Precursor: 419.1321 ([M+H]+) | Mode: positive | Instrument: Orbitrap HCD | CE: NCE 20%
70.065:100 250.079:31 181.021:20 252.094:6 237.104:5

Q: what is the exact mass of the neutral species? 418.1253
Formula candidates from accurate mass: C20H17F3N4O3 (-1.1 ppm), C11H23ClF4N4O6 (+1.4 ppm), C16H27N4O3PS2 (-3.3 ppm); 108 CHNOPSFCl formulas within 5 ppm
Formula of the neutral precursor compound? C20H17F3N4O3
Are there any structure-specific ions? 70.065 = pyrrolinium (proline/pyrrolidine immonium)
Assigned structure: C1CCN(C(=O)Nc2ccc(OC)c(F)c2)C1c1nc(-c2ccc(F)cc2F)no1
